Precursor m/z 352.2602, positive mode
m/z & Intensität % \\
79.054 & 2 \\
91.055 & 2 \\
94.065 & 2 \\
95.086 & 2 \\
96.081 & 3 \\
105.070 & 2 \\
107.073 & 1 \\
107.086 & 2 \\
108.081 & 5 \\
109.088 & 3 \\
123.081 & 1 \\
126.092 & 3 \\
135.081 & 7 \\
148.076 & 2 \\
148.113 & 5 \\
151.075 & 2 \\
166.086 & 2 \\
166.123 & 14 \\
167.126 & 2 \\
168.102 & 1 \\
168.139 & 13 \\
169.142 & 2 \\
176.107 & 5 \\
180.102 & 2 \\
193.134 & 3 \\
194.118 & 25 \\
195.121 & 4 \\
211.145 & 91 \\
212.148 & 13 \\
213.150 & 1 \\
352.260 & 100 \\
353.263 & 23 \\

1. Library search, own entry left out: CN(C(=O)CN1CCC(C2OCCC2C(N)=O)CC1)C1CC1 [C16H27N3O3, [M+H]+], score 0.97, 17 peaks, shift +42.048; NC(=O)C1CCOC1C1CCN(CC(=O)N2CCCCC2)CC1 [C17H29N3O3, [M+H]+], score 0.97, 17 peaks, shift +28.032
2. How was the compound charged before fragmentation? [M+H]+
3. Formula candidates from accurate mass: C19H33N3O3 (+2.1 ppm), C13H34N7O2P (+5.0 ppm), C19H36ClF2N (+7.1 ppm); 17 CHNOPSFCl formulas within 10 ppm
4. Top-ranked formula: C19H33N3O3
5. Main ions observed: 211.145 C11H19N2O2+, 194.118 C11H16NO2+, 176.107 C11H14NO+, 168.139 C10H18NO+, 166.123 C10H16NO+, 148.113 C10H14N+, 135.081 C9H11O+, 108.081 C7H10N+
6. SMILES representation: CN(C(=O)CN1CCC(C2OCCC2C(N)=O)CC1)C1CCCCC1
7. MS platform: Bruker timsTOF Pro 2
8. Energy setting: 20/40/60 eV combined
9. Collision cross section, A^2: 195.6
